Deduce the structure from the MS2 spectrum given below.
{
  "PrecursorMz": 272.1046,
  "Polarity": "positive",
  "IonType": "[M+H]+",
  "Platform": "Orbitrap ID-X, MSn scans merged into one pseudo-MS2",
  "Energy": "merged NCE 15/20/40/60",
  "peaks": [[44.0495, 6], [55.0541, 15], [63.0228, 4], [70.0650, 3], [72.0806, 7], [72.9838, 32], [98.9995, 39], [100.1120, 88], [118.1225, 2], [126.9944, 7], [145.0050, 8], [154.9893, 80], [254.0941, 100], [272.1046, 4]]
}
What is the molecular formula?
C13H18ClNO3
What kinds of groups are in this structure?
amide; phenol; alcohol; benzene ring; aryl chloride
What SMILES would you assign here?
CC(C)(O)CN(CC)C(=O)c1cc(Cl)ccc1O
